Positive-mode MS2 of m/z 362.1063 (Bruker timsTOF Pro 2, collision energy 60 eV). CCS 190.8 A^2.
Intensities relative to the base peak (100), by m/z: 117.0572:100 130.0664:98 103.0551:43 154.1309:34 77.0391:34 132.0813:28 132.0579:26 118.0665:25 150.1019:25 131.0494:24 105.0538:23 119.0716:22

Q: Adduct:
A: [M+H]+
Q: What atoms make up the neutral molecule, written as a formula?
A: C18H19NO5S
Q: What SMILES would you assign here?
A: Cc1cc(S(=O)(=O)N2CC(O)Cc3ccccc32)cc(C(=O)O)c1C
Q: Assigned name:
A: 5-[(3-hydroxy-1,2,3,4-tetrahydroquinolin-1-yl)sulfonyl]-2,3-dimethylbenzoic acid
